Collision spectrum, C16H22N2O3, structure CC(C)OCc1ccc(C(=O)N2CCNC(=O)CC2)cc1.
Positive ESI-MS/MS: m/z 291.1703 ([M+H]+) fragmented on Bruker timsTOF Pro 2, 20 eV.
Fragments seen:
{"mass": [135.045, 177.092, 231.114],
 "rel": [37, 1000, 207]}
